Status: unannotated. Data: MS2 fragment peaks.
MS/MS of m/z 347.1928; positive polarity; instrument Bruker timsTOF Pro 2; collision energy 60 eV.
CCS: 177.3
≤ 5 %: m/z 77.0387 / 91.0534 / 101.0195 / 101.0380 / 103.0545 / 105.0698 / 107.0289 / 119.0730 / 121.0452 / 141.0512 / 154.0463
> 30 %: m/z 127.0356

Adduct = [M+H]+
Neutral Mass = 346.1857
Formula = C20H24F2N2O
Groups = alcohol, secondary amine, tertiary amine, benzene ring, piperidine, aryl fluoride
Smiles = OC1CCN(Cc2ccc(CNCc3ccc(F)cc3F)cc2)CC1
